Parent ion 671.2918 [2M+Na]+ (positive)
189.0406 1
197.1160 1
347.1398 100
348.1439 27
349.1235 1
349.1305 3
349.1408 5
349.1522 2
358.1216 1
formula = C16H24N2O3S
fragments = 347.1398 C16H24N2NaO3S+
smiles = Cc1ccc(C2CCN(C(=O)CN(C)S(C)(=O)=O)C2)c(C)c1
instrument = Bruker timsTOF Pro 2
collision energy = 60 eV
ccs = 256.1
